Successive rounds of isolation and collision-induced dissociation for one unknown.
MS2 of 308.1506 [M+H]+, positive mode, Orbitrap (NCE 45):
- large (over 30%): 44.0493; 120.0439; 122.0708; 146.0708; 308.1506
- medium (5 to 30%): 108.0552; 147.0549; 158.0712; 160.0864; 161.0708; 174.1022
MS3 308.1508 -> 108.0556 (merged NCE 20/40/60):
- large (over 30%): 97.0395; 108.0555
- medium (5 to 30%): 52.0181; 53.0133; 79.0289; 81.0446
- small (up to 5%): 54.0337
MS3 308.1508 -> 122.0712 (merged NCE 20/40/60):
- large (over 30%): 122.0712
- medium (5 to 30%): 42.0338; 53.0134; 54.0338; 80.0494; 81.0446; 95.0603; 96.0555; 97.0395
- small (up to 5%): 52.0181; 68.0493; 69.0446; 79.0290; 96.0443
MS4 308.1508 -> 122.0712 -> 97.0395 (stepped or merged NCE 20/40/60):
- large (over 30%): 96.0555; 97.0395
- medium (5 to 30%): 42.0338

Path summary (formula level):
C17H18N5O+ -(C12H12N2O)-> C5H6N3+
C17H18N5O+ -(C11H10N2O)-> C6H8N3+
MolecularFormula: C17H17N5O. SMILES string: c1cnc(N2CC3CN(c4nc5ccccc5o4)CC3C2)nc1. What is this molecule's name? 2-[5-(pyrimidin-2-yl)-octahydropyrrolo[3,4-c]pyrrol-2-yl]-1,3-benzoxazole.
